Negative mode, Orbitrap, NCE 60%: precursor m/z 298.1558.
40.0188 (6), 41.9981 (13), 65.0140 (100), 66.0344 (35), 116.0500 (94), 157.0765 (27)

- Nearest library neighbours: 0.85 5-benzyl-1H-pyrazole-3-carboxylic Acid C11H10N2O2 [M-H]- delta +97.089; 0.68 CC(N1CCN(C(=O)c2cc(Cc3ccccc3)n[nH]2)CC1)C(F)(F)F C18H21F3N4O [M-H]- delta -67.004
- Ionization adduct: [M-H]-
- Assigned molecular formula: C17H21N3O2
- What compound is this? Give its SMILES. CCC1CN(C(=O)c2cc(Cc3ccccc3)[nH]n2)CCO1
